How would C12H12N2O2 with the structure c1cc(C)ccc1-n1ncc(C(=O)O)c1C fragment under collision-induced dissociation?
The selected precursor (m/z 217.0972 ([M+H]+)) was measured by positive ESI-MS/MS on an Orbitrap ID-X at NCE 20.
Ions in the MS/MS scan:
mz | 171.0916 | 173.1074 | 199.0864 | 217.0971
RelativeIntensity | 3 | 11 | 3 | 100
